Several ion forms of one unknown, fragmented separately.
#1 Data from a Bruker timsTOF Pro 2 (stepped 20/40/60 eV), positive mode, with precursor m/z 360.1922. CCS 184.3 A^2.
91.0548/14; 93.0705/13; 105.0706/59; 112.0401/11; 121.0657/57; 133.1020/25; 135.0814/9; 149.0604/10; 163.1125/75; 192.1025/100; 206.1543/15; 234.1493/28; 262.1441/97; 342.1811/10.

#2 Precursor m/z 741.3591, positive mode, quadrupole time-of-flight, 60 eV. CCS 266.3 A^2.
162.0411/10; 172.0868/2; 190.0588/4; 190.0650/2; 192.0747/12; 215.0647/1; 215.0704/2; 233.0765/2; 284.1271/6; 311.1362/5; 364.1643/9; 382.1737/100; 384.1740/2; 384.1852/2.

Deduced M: 359.1849 from 360.1922 as [M+H]+, 359.1849 from 741.3591 as [2M+Na]+.
formula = C19H25N3O4
fragments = from the [M+H]+ precursor, 262.1441 C15H20NO3+; 192.1025 C11H14NO2+; 163.1125 C11H15O+; 121.0657 C8H9O+; 105.0706 C8H9+
smiles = Cc1cc(NC(=O)CN(C)C(=O)COc2ccc(C(C)C)c(C)c2)no1
name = N-methyl-N-{[(5-methyl-1,2-oxazol-3-yl)carbamoyl]methyl}-2-[3-methyl-4-(propan-2-yl)phenoxy]acetamide
